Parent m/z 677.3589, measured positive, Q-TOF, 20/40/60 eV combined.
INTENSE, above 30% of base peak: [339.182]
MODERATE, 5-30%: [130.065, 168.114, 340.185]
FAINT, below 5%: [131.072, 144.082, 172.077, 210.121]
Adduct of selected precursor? [2M+H]+
Write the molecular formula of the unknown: C19H22N4O2
Elucidated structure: CCc1nc(C2CCCN2C(=O)CCc2c[nH]c3ccccc23)no1
